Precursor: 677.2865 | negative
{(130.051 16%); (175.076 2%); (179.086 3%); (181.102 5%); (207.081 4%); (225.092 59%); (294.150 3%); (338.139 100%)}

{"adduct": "[2M-H]-", "neutral_mass": "339.1471", "formula": "C20H21NO4", "smiles": "O=C(O)C1COCCN1C(=O)CC(c1ccccc1)c1ccccc1", "instrument": "Bruker timsTOF Pro 2", "collision_energy": "stepped 20/40/60 eV", "ccs": "253.3"}
